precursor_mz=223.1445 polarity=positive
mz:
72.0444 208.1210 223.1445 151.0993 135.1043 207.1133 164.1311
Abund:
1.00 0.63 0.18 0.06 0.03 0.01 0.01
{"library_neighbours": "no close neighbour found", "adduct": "[M]+", "formula": "C12H19N2O2+", "fragments": "208.1210 C11H16N2O2+; 151.0993 C9H13NO+; 72.0444 C3H6NO+", "neutral_losses": "CH3 (a methyl radical) to 208.1210", "class": "Phenoxy compounds", "groups": "quaternary ammonium, carbamate, benzene ring", "smiles": "CN(C)C(=O)Oc1cccc([N+](C)(C)C)c1", "name": "Neostigmine", "instrument": "Orbitrap ID-X", "collision_energy": "NCE 45"}
